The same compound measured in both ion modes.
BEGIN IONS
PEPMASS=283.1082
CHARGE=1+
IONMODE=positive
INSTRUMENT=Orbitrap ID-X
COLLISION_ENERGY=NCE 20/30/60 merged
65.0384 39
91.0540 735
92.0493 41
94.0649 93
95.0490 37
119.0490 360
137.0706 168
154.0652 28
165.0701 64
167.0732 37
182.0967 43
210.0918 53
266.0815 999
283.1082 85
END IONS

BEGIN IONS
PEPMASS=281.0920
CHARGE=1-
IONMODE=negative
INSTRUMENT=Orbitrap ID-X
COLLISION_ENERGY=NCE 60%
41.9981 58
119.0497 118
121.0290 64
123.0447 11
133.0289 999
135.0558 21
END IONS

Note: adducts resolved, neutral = 282.1009 from 283.1082 as [M+H]+, 282.0993 from 281.0920 as [M-H]-.
Formula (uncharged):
C16H14N2O3
Q: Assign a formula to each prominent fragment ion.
from the [M-H]- precursor, 133.0289 C8H5O2-, 119.0497 C8H7O-, 41.9981 CNO-
Candidate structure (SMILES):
NC(=O)c1cccc(NC(=O)C2COc3ccccc32)c1
